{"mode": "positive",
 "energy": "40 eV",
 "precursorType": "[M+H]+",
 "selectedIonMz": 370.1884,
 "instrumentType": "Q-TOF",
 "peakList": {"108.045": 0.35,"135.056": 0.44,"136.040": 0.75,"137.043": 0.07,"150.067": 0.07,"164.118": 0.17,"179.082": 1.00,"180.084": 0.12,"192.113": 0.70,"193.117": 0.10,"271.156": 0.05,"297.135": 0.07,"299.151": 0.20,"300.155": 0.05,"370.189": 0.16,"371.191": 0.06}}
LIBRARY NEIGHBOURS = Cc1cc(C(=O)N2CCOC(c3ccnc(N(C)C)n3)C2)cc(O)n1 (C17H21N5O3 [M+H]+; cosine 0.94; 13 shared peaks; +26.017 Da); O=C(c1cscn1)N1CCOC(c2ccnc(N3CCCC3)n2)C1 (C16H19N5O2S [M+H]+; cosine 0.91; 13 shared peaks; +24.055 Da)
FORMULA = C19H23N5O3
FRAGMENTS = 192.113 C10H14N3O+, 179.082 C9H11N2O2+, 136.040 C7H6NO2+
SMILES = Cc1cc(C(=O)N2CCOC(c3ccnc(N4CCCC4)n3)C2)cc(O)n1
